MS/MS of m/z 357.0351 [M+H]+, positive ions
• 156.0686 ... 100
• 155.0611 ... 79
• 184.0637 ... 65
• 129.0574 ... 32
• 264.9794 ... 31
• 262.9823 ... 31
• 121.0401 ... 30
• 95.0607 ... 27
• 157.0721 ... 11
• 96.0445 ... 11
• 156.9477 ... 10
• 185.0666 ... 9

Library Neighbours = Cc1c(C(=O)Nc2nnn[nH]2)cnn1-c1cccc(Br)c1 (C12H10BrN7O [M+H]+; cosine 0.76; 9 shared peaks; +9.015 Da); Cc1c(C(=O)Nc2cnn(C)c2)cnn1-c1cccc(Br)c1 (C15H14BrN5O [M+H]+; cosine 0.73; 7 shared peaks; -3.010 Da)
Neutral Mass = 356.0273
Formula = C16H13BrN4O
Fragments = 184.0637 C11H8N2O+; 156.0686 C10H8N2+; 155.0611 C10H7N2+
Rdbe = 12
Smiles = n1cccc(NC(=O)c2cnn(-c3ccc(Br)cc3)c2C)c1
Name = 1-(4-bromophenyl)-5-methyl-N-(pyridin-3-yl)-1H-pyrazole-4-carboxamide
Instrument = Bruker timsTOF Pro 2
Collision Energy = 60 eV
Ccs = 185.3
